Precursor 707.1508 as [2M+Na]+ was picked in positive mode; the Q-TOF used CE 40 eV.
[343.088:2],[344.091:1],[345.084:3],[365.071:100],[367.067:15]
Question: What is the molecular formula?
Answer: C15H19ClN2O3S
Question: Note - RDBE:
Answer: 7
